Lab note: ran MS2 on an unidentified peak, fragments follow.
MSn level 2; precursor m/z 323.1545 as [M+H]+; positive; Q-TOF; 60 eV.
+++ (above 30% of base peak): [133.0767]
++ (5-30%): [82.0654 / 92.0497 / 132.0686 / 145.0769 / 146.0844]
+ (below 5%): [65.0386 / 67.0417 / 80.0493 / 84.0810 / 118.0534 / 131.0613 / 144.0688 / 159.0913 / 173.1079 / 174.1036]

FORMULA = C15H22N4O2S
SMILES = CCNS(=O)(=O)C1CCN(Cc2cnc3c(C)cccn23)C1
